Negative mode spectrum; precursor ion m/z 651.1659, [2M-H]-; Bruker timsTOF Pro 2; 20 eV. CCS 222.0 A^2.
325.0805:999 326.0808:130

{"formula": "C13H18N4O2S2"}
